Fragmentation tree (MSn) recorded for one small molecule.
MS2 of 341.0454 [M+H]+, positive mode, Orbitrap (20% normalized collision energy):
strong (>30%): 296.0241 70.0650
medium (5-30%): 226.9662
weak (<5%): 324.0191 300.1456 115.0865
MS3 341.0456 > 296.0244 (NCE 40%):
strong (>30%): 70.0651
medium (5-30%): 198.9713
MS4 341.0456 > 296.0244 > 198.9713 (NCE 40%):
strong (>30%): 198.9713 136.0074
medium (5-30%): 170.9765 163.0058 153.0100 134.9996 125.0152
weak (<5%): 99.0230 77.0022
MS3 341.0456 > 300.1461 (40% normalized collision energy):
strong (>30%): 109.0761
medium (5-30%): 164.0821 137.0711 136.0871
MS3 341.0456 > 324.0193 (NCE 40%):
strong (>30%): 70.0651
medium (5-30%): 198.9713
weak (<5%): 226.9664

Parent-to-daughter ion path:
C15H15Cl2N2O3+ -(CH3NO)-> C14H12Cl2NO2+ -(C5H7NO)-> C9H5Cl2O+
C15H15Cl2N2O3+ -(H3N)-> C15H12Cl2NO3+
FORMULA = C15H14Cl2N2O3
SMILES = C(N)(=O)C1CCCN1C(=O)Cc1coc2c(Cl)c(Cl)ccc12
